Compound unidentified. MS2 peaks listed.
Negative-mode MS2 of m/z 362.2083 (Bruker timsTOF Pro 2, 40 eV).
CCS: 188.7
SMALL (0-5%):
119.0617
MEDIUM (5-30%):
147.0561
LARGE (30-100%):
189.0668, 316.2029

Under [M+HCOO]-, neutral M equals 362.2083 - 44.9982 = 317.2101 Da.
formula_candidates=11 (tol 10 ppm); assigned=C18H27N3O2; error=-0.7 ppm; rdbe=7
Fragment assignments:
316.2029 C18H26N3O2-, loss of formic acid from the adduct (CH2O2)
189.0668 C10H9N2O2-, loss of C9H19NO2
147.0561 C8H7N2O-, loss of C11H21NO3
119.0617 C7H7N2-, loss of C12H21NO4
Bond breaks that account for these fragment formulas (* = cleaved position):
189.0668 *C(=O)NCc1cccc(NC(C)=O)c1
119.0617 *NCc1cccc(N*)c1
We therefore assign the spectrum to CC(=O)Nc1cccc(CNC(=O)N(C)C2CCCCCC2)c1, a compound of formula C18H27N3O2.
